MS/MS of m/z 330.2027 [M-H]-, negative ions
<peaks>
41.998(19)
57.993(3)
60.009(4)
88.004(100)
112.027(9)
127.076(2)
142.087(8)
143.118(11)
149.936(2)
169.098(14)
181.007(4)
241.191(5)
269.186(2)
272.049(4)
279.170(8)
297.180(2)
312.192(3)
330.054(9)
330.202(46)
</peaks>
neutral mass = 331.2107
candidate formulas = C18H34ClNS (-0.2 ppm), C16H30FN3OS (+1.9 ppm), C15H29N3O5 (-2.2 ppm), C21H27F2N (-3.6 ppm), C16H33N3S2 (-4.9 ppm); 6 CHNOPSFCl formulas within 5 ppm
formula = C15H29N3O5
fragments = 169.098 C8H13N2O2-; 143.118 C7H15N2O-; 112.027 C4H4N2O2-; 88.004 C2H2NO3-; 41.998 CNO-
diagnostic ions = 41.998 = cyanate
class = Alcohols and polyols
smiles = CNC(=O)C(NC(=O)C(CC(C)C)C(O)C(=O)NO)C(C)(C)C
name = Marimastat
instrument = Orbitrap ID-X
collision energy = NCE 20/30/60 merged
